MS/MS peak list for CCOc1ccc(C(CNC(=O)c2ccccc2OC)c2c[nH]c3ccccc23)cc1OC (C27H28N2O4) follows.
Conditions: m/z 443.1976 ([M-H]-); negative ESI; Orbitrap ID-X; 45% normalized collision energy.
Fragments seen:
strong (>30%): 41.9979 250.0854
medium (5-30%): 150.0548 235.0620 236.0698
weak (<5%): 251.0933
